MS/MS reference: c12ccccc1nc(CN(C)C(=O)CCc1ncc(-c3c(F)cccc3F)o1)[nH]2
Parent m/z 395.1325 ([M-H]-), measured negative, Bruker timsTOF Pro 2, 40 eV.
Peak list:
Abundant (above 30% of base peak): 160.0883 [C9H10N3-]
Less abundant (5-30%): 117.0461 [C7H5N2-] 130.0536 [C8H6N2-]
Low abundance (below 5%): 113.0214 [C6H3F2-]
CCS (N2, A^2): 190.1
